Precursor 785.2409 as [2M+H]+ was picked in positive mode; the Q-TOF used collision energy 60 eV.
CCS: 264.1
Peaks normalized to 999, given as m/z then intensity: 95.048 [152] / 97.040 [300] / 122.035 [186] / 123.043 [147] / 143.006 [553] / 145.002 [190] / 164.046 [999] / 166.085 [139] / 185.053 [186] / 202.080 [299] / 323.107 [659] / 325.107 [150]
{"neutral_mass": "392.1164", "formula": "C17H18ClFN6O2", "fragments": "122.035 C5H4N3O+; 97.040 C4H5N2O+", "smiles": "Cc1nc(Cn2cc(C(=O)NCC(C)(C)c3cccc(Cl)c3F)nn2)no1"}
